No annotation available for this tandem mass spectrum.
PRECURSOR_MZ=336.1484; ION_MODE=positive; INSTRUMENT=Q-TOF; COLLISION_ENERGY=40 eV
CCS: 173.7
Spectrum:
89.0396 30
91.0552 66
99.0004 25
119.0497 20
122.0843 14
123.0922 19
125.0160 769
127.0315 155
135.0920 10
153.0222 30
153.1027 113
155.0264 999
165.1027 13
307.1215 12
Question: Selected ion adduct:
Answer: [M+H]+
Question: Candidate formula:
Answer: C17H22ClN3O2
Question: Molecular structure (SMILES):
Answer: COc1cccc(Cl)c1CNCC1CCOC1c1ccnn1C
Question: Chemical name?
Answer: [(2-chloro-6-methoxyphenyl)methyl]({[(2R,3S)-2-(1-methyl-1H-pyrazol-5-yl)oxolan-3-yl]methyl})amine
